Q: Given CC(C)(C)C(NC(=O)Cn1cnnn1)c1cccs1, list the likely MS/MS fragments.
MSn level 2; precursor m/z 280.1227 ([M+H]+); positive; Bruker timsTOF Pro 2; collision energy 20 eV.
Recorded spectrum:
69.0703 2
97.0111 12
111.0268 22
153.0740 100
